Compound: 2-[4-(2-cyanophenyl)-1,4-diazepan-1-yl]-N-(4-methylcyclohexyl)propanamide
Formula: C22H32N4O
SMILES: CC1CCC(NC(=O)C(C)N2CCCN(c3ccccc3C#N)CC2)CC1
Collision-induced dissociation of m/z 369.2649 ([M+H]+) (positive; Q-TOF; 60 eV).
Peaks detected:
70.0650=15 = C4H8N+, 72.0808=42 = C4H10N+, 84.0807=39 = C5H10N+, 98.0966=25 = C6H12N+, 129.0451=100 = C8H5N2+, 131.0606=23 = C8H7N2+, 144.0809=16 = C10H10N+, 145.0771=22 = C9H9N2+, 154.0657=50 = C11H8N+, 159.0921=23 = C10H11N2+, 169.0763=25 = C11H9N2+, 171.0924=56 = C11H11N2+, 199.1109=23, 200.1173=15 = C12H14N3+, 228.1498=20 = C14H18N3+
